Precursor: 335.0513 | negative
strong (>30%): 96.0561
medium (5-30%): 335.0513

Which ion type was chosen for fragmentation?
[M-H]-
Neutral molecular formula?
C14H17BrN4O
What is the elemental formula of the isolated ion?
C14H16BrN4O-
Major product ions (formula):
96.0561 C4H6N3-
Which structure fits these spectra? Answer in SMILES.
Cc1nc(C)n(CC(C)C(=O)Nc2ccc(Br)cc2)n1
Name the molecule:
N-(4-bromophenyl)-3-(3,5-dimethyl-1H-1,2,4-triazol-1-yl)-2-methylpropanamide
MS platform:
Orbitrap ID-X
Collision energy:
NCE 30%
